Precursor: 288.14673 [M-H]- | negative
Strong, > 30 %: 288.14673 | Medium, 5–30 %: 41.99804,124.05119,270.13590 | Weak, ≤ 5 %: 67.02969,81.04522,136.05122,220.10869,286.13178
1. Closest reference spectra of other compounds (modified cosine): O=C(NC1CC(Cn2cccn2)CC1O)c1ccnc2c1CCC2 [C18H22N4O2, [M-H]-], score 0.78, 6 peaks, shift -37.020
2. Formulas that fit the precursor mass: C14H19N5O2 (+0.5 ppm), C14H27NOS2 (+2.1 ppm), C11H23ClF3N3 (+2.6 ppm), C9H22F3N5S (-2.7 ppm); 7 CHNOPSFCl formulas within 5 ppm
3. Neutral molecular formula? C14H19N5O2
4. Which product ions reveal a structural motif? 41.99804 = cyanate
5. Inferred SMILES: Cc1cc(=O)[nH]c(NC2CC(Cn3cccn3)CC2O)n1
6. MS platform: Orbitrap ID-X
7. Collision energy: NCE 20
